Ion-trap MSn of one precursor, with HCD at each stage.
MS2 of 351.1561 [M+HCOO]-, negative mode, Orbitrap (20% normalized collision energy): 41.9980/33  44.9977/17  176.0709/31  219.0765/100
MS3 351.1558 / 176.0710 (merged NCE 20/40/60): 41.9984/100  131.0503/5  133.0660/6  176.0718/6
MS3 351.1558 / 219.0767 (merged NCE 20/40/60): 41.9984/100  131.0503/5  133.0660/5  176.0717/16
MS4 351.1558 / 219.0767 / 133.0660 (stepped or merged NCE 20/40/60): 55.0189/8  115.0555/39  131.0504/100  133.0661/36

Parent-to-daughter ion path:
C17H23N2O6-, minus C7H13NO4 gives C10H10NO2-
C17H23N2O6-, minus C6H12O3 gives C11H11N2O3-, minus C2H2N2O2 gives C9H9O-
{"formula": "C16H22N2O4", "smiles": "NC(=O)C(O)C(Cc1ccccc1)NC(=O)OC1CCCC1"}
